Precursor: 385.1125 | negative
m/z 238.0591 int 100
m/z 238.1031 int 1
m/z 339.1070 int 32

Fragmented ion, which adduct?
[M+HCOO]-
Formula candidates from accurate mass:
C15H15F3N4O2 (-1.2 ppm), C12H16N6O6 (+3.4 ppm), C14H22F2O5S (-3.8 ppm); 39 CHNOPSFCl formulas within 5 ppm
Assigned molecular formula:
C15H15F3N4O2
Which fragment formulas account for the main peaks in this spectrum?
339.1070 C15H14F3N4O2-; 238.0591 C11H7F3N3-
Top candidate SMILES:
CC(CO)NC(=O)Nc1cnc(-c2cccc(C(F)(F)F)c2)cn1
Instrument:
Orbitrap ID-X
Energy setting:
NCE 20%
